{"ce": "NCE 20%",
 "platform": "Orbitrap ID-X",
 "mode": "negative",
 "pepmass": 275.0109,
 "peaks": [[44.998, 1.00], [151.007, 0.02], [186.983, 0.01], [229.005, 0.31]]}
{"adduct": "[M+HCOO]-", "neutral_mass": "230.0126", "formula": "C8H8Cl2N4", "neutral_losses": "CH2O2 (formic acid from the adduct) to 229.005", "smiles": "NC(N)=NN=Cc1cccc(Cl)c1Cl"}
